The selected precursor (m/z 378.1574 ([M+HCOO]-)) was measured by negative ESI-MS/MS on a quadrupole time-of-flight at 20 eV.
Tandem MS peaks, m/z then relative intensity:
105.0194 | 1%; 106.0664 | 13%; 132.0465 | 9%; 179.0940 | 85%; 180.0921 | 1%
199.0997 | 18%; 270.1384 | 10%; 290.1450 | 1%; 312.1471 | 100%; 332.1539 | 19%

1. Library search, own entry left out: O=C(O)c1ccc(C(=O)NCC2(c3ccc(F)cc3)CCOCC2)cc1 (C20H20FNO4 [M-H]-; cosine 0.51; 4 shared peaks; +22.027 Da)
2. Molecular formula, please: C16H20FN5O2
3. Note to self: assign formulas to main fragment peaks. 332.1539 C16H19FN5O2-; 312.1471 C16H18N5O2-; 199.0997 C8H12FN4O-; 179.0940 C8H11N4O-; 106.0664 C7H8N-
4. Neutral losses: CH2O2 (formic acid from the adduct) to 332.1539
5. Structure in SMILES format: Cc1ccc(CC(=O)NCC2CC(F)CN2c2nnc(C)o2)cn1
